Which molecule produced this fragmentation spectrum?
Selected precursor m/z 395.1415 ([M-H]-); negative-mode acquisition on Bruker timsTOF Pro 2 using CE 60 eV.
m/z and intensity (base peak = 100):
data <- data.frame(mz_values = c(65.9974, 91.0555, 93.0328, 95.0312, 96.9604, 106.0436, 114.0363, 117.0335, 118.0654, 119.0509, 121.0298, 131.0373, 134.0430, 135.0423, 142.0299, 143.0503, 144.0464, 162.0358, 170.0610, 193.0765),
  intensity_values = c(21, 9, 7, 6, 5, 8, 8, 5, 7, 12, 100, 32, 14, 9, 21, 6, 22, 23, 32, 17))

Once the [M-H]- adduct is accounted for, M = 395.1415 + 1.0073 = 396.1488 Da.
formula_candidates=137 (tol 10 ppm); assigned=C22H21FN2O4; error=+0.6 ppm; rdbe=13
Annotated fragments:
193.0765 C13H9N2-, loss of C9H11FO4
170.0610 C11H8NO-, loss of C11H12FNO3
162.0358 C9H5FNO-, loss of C13H15NO3
142.0299 C9H4NO-, loss of C13H16FNO3
134.0430 C8H5FN-, loss of C14H15NO4
131.0373 C8H5NO-, loss of C14H15FNO3
121.0298 C7H5O2-, loss of C15H15FN2O2
91.0555 C7H7-, loss of C15H13FN2O4
65.9974 C3NO-, loss of C19H20FNO3
Fragment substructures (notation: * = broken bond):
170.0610 *CCc1ncc(-c2ccccc2*)o1
162.0358 *c1ncc(-c2ccccc2F)o1
142.0299 *c1ncc(-c2ccccc2*)o1
121.0298 *OC(*)c1cccc(O)c1
Record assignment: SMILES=O=C(CCc1ncc(-c2ccccc2F)o1)N1CCOC(c2cccc(O)c2)C1; formula=C22H21FN2O4
